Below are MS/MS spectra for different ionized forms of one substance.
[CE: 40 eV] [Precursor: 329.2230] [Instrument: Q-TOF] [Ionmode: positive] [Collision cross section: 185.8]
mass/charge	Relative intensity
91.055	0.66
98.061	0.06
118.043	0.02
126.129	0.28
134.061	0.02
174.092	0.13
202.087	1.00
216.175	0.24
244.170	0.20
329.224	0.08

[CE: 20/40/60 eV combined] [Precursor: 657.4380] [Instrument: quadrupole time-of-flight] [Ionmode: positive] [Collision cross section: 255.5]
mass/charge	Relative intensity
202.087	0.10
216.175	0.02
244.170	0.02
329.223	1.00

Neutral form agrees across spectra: 328.2157 from 329.2230 as [M+H]+; 328.2154 from 657.4380 as [2M+H]+.
- Write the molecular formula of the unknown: C20H28N2O2
- Give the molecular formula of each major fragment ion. from the [2M+H]+ precursor, 329.223 C20H29N2O2+, 202.087 C12H12NO2+
- Structure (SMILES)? CCC1CCC(C)N(C(=O)c2ccc(CN3CCCC3=O)cc2)C1
